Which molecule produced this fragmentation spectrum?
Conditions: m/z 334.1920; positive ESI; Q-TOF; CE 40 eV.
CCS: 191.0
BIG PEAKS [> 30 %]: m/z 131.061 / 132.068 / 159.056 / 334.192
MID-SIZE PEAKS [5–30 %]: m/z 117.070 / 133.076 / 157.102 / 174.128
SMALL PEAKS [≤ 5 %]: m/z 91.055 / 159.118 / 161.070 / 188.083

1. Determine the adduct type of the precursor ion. [M+H]+
2. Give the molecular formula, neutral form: C21H23N3O
3. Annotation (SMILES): CC1(C)C(c2ccccc2)CCN1C(=O)Cc1c[nH]c2ncccc12
